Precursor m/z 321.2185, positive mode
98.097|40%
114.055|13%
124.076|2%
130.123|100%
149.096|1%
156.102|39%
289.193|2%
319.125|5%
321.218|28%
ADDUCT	[M+H]+
CANDIDATE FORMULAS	C18H28N2O3 (+3.8 ppm), C15H32N2O3S (-6.7 ppm), C15H30ClFN4 (-9.6 ppm); 16 CHNOPSFCl formulas within 10 ppm
FORMULA	C18H28N2O3
SMILES	COC1CCN(C(=O)NCCc2cc(C)c(O)c(C)c2)C(C)C1
INSTRUMENT	Bruker timsTOF Pro 2
COLLISION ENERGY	20 eV
CCS	177.7
